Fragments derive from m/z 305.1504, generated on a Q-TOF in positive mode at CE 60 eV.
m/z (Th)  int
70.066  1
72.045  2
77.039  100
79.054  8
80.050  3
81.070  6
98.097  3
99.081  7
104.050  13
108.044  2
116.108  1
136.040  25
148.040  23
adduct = [M+H]+
formula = C16H20N2O4
smiles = CC(NC(=O)CCn1c(=O)oc2ccccc21)C1CCCO1
